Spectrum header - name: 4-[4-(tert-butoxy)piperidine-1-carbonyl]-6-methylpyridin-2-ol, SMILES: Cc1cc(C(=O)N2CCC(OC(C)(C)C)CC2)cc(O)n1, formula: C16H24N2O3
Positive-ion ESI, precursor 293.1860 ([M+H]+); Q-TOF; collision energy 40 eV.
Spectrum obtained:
82.066 38
84.081 40
92.050 56
108.045 419
110.061 252
136.040 999
138.056 46
165.066 60
177.067 122
201.103 153
219.114 154
237.124 770
Ion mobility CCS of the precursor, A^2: 182.0
